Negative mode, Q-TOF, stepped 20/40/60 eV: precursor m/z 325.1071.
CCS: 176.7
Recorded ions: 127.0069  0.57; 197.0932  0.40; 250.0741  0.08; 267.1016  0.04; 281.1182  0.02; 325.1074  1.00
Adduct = [M-H]-
Formula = C14H19ClN4O3
Smiles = CC1(NCC(=O)O)CCN(CC(=O)Nc2ccc(Cl)cn2)C1
